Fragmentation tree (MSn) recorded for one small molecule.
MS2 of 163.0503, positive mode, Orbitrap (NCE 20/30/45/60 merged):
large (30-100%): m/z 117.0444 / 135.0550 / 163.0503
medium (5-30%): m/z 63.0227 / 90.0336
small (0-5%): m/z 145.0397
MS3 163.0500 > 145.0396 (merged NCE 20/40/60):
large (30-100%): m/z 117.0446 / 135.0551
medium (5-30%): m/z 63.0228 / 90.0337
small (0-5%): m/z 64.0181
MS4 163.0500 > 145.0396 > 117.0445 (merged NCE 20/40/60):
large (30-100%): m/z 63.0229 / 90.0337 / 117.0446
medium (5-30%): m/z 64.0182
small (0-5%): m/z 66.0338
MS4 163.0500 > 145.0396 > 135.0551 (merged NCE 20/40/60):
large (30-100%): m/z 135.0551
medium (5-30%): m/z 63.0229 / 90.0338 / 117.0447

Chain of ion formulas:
C8H7N2O2+ -(H2O)-> C8H5N2O+ -(CO)-> C7H5N2+
{"adduct": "[M+H]+", "formula": "C8H6N2O2", "smiles": "O=C(O)c1ccc2[nH]ccc2n1", "name": "1H-pyrrolo[3,2-b]pyridine-5-carboxylic acid"}
